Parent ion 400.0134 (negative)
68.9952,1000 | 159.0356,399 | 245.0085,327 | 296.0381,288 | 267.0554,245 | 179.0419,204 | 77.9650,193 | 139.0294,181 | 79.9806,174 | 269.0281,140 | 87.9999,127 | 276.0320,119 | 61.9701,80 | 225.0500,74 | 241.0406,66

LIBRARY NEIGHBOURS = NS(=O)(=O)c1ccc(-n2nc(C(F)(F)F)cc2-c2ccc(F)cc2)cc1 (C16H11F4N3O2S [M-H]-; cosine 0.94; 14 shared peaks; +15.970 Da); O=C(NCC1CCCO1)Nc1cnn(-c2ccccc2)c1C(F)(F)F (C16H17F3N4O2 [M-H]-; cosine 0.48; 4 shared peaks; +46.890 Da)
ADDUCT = [M-H]-
NEUTRAL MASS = 401.0213
FORMULA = C16H11ClF3N3O2S
RDBE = 11
CLASS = Azoles / Pyrazoles
SMILES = NS(=O)(=O)c1ccc(-n2nc(C(F)(F)F)cc2-c2ccc(Cl)cc2)cc1
INSTRUMENT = Orbitrap ID-X
COLLISION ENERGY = 60% (normalized)
